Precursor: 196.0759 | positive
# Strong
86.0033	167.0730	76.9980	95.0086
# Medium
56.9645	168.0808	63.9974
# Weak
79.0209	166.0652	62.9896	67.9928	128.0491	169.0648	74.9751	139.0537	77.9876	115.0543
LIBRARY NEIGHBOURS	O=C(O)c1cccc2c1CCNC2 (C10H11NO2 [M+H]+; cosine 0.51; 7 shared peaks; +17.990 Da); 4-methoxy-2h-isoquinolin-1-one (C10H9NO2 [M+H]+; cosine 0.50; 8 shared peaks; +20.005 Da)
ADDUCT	[M+H-H2O]+
FORMULA	C13H11NO2
FRAGMENTS	168.0808 C12H10N+; 167.0730 C12H9N+; 166.0652 C12H8N+
SMILES	C1CC1c1cc2ccccc2nc1C(=O)O
NAME	3-Cyclopropylquinoline-2-carboxylic acid
INSTRUMENT	Orbitrap ID-X
COLLISION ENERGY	NCE 60%
